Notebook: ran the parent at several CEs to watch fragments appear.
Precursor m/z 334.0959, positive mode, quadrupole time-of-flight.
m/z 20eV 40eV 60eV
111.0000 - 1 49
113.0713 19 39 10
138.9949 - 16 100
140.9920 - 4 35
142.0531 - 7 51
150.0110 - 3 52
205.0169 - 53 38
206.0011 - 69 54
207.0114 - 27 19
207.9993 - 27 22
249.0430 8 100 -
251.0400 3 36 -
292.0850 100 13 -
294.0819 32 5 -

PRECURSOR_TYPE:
[M+H]+
Label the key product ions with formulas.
292.0850 C14H15ClN3O2+, 249.0430 C12H10ClN2O2+, 206.0011 C10H5ClNO2+, 205.0169 C10H6ClN2O+, 150.0110 C8H5ClN+, 142.0531 C9H6N2+, 113.0713 C5H9N2O+, 111.0000 C6H4Cl+
Identify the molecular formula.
C16H16ClN3O3
Molecular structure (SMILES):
CC(=O)N1CCN(C(=O)c2cc(-c3cccc(Cl)c3)on2)CC1
